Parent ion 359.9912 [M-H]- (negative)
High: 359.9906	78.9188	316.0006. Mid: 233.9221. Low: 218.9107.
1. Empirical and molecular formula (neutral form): C13H16BrNO4S
2. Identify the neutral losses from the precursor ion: CO2 (carbon dioxide) to 316.0006
3. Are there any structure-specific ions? 78.9188 = bromide
4. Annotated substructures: carboxylic acid, sulfonamide, benzene ring, pyrrolidine, aryl bromide
5. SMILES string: O=C(O)CCC1CCCN1S(=O)(=O)c1ccccc1Br
6. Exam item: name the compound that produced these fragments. 3-[1-(2-bromobenzenesulfonyl)pyrrolidin-2-yl]propanoic acid
7. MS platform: Bruker timsTOF Pro 2
8. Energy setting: 20/40/60 eV combined
9. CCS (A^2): 168.7
